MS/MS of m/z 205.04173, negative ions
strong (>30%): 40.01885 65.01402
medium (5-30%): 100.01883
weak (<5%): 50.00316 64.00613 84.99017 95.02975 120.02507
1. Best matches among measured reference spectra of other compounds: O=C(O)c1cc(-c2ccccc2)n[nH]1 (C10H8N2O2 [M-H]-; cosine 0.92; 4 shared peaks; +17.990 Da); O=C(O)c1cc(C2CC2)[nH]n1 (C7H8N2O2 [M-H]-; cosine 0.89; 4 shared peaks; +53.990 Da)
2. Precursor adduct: [M-H]-
3. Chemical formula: C10H7FN2O2
4. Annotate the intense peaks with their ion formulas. 65.01402 C3HN2-
5. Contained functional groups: carboxylic acid, benzene ring, pyrazole, aryl fluoride
6. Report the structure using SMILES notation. O=C(O)c1cc(-c2ccc(F)cc2)n[nH]1
7. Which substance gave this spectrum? 5-(4-fluorophenyl)-1H-pyrazole-3-carboxylic acid
8. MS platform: Orbitrap ID-X
9. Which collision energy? 60% (normalized)
